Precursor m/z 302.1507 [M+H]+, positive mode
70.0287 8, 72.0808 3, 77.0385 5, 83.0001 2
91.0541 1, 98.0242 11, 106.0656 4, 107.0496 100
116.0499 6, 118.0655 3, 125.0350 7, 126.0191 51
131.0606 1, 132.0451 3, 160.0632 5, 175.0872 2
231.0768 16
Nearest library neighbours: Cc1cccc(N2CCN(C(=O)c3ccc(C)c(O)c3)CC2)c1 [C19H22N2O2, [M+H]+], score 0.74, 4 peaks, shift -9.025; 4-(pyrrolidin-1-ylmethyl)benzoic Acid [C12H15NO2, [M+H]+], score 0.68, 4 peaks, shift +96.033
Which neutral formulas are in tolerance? C10H25Cl2N5O (-0.6 ppm), C16H19N3O3 (+2.6 ppm), C12H23F3NO2P (+5.2 ppm), C14H16FN7 (-5.6 ppm), C12H25ClFNO4 (-7.3 ppm); 30 CHNOPSFCl formulas within 10 ppm
Proposed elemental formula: C16H19N3O3
Q: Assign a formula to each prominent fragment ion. 231.0768 C12H11N2O3+, 126.0191 C5H4NO3+, 125.0350 C5H5N2O2+, 98.0242 C4H4NO2+, 70.0287 C3H4NO+
Name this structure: 3-methoxy-N-{4-[(pyrrolidin-1-yl)methyl]phenyl}-1,2-oxazole-5-carboxamide
What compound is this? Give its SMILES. COc1cc(C(=O)Nc2ccc(CN3CCCC3)cc2)on1
MS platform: Bruker timsTOF Pro 2
Which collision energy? 40 eV
Collision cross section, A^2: 181.7
